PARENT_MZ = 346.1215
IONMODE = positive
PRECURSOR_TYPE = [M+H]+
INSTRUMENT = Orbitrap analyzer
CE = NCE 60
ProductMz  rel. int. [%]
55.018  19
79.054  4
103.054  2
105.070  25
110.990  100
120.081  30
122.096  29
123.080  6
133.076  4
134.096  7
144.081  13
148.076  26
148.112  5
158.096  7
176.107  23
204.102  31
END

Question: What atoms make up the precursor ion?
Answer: C17H20N3O3S+
Question: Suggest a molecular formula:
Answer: C17H19N3O3S
Question: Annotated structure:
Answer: Cc1ccc(NC(=O)CCC(=O)NNC(=O)c2cccs2)cc1C
